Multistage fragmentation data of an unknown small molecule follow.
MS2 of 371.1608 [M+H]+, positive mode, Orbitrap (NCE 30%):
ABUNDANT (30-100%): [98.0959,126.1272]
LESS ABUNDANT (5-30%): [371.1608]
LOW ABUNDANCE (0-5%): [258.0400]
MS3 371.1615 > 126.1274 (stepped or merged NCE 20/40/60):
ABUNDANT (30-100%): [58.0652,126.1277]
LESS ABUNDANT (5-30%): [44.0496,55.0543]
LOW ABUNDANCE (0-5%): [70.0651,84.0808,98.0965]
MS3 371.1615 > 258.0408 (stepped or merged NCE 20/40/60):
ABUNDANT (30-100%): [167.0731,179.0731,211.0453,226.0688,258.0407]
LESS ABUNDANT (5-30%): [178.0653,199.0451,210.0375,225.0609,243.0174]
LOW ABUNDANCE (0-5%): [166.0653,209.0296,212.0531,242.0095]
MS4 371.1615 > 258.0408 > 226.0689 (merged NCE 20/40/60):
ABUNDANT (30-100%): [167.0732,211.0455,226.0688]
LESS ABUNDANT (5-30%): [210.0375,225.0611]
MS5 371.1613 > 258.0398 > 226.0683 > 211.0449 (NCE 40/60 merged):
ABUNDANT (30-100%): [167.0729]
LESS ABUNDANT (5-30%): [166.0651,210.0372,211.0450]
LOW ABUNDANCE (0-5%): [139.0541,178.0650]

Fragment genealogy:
C21H27N2S2+ -(C13H11NS2)-> C8H16N+
C21H27N2S2+ -(C7H15N)-> C14H12NS2+ -(S)-> C14H12NS+ -(CH3)-> C13H9NS+
Determine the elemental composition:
C21H26N2S2
Predicted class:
Organoheterocyclic compounds > Benzothiazines > Phenothiazines
Elucidated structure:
c1cccc2c1N(CCC1CCCCN1C)c1cc(SC)ccc1S2
